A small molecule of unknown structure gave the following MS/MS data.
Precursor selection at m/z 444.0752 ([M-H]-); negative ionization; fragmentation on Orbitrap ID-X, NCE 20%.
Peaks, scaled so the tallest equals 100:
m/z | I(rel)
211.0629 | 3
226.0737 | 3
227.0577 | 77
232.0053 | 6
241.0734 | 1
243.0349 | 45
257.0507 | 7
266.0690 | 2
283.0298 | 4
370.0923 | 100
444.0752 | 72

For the [M-H]- case the neutral comes to 444.0752 + 1.0073 = 445.0825 Da.
At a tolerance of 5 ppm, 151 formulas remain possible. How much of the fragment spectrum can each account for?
C13H23N3O10S2 0.0 ppm, 100%
C15H20N5O7PS +0.8 ppm, 100%
C20H14F3N5O2S +1.0 ppm, 100%
Coverage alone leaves C20H14F3N5O2S and C13H23N3O10S2 tied. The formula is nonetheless C20H14F3N5O2S (+1.0 ppm, RDBE 15).
Fragment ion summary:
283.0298 C13H7N4O2S-, loss of C7H6F3N
257.0507 C12H9N4OS-, loss of C8H4F3NO
243.0349 C11H7N4OS-, loss of C9H6F3NO
232.0053 C9H5F3NOS-, loss of C11H8N4O
211.0629 C11H7N4O-, loss of C9H6F3NOS
Confirmed: O=C(CSc1nc2[nH]ncc2c(=O)n1-c1ccccc1)Nc1cccc(C(F)(F)F)c1 (C20H14F3N5O2S).
